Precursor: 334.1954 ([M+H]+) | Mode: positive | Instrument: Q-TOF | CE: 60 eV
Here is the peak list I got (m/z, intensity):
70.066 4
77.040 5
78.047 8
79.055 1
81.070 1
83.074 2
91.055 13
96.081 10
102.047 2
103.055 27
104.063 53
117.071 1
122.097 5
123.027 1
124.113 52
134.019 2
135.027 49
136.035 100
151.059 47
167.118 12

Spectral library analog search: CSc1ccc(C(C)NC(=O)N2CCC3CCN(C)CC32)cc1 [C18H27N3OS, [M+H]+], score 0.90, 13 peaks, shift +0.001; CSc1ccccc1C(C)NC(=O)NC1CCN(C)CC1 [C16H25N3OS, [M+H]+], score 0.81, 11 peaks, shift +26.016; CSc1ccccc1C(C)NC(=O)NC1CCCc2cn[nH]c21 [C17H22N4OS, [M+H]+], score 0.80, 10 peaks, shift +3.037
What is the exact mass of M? 333.1875
Formula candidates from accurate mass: C18H27N3OS (+1.9 ppm), C17H29ClFNO2 (+3.1 ppm), C15H25F2N3O3 (+5.2 ppm), C10H23F4N7O (-5.7 ppm), C15H31N3OS2 (-8.2 ppm); 27 CHNOPSFCl formulas within 10 ppm
Give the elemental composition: C18H27N3OS
Peak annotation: 167.118 C9H15N2O+; 151.059 C9H11S+; 136.035 C8H8S+; 135.027 C8H7S+; 124.113 C8H14N+; 104.063 C8H8+; 103.055 C8H7+; 91.055 C7H7+
Which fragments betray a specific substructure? 91.055 = benzyl/tropylium, 77.040 = phenyl
Connectivity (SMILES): CSc1ccc(C(C)NC(=O)NC2CCN3CCCC3C2)cc1
